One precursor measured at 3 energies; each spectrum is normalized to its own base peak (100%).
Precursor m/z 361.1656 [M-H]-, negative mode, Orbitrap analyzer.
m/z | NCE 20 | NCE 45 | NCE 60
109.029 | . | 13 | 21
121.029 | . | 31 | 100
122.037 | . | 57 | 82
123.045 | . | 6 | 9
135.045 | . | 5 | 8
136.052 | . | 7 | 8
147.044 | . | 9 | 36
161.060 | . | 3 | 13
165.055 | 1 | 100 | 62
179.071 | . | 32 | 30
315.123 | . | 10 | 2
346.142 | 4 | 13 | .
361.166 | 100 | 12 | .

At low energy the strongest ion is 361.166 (C20H25O6-), but at high energy 121.029 (C7H5O2-) outgrows it.
{"formula": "C20H26O6", "class": "Lignans, neolignans and related compounds > Dibenzylbutane lignans", "smiles": "COc1cc(CC(CO)C(CO)Cc2ccc(O)c(OC)c2)ccc1O", "name": "Secoisolariciresinol", "reported_from": "Vitis vinifera, Taxus wallichiana, Solanum lycopersicum, among others"}
